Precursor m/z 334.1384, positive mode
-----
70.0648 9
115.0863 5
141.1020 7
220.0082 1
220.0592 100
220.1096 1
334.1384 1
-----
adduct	[M+H]+
candidate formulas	C17H20FN3OS (0.0 ppm), C16H22ClF2NO2 (+1.2 ppm), C12H20F5N3S (+3.9 ppm), C12H15F4N7 (-4.2 ppm), C8H21ClFN7O4 (-4.9 ppm); 25 CHNOPSFCl formulas within 5 ppm
formula	C17H20FN3OS
smiles	Cc1nc(-c2ccc(F)cc2)sc1C(C)NC(=O)C1CCCN1
instrument	Orbitrap ID-X
collision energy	NCE 20%
